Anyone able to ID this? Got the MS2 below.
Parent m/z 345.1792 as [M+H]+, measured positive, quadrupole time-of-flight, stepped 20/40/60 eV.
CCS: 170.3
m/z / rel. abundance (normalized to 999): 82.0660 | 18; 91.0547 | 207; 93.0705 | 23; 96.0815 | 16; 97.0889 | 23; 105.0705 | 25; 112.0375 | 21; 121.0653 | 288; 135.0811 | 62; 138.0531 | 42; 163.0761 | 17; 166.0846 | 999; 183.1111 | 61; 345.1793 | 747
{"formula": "C17H23F3N2O2", "smiles": "C1CC(C(F)(F)F)N(C)CC1NC(=O)CCc1ccccc1OC"}
